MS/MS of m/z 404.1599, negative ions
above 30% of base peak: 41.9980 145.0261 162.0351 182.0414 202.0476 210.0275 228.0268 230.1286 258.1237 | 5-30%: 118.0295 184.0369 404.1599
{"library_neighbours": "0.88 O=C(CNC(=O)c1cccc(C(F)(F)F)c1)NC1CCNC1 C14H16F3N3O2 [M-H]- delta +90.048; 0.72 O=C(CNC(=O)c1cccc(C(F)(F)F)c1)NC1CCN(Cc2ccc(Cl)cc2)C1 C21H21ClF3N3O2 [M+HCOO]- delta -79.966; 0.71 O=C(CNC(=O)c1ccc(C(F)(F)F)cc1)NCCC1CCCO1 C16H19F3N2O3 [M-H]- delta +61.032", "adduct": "[M-H]-", "candidate_formulas": "C24H24FN3S (-0.8 ppm), C21H22F3N3O2 (+1.9 ppm), C21H25F2N3OS (-3.6 ppm); 59 CHNOPSFCl formulas within 5 ppm", "formula": "C21H22F3N3O2", "precursor_ion": "C21H21F3N3O2-", "groups": "amide; tertiary amine; benzene ring; pyrrolidine; trifluoromethyl", "smiles": "O=C(CNC(=O)c1cccc(C(F)(F)F)c1)NC1CCN(Cc2ccccc2)C1", "instrument": "Orbitrap ID-X", "collision_energy": "45% (normalized)"}
